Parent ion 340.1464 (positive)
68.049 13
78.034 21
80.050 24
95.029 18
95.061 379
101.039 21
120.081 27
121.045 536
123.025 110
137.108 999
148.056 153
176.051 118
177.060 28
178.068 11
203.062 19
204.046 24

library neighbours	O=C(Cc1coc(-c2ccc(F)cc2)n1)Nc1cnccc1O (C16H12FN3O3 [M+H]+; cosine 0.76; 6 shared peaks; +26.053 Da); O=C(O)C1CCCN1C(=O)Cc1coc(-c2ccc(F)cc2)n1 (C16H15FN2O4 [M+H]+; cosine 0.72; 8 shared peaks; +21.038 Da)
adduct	[M+H]+
formula	C19H18FN3O2
fragments	176.051 C10H7FNO+; 148.056 C9H7FN+; 95.061 C5H7N2+
smiles	CC(C)N(C(=O)Cc1coc(-c2ccc(F)cc2)n1)c1cccnc1
instrument	Bruker timsTOF Pro 2
collision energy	40 eV
ccs	183.4
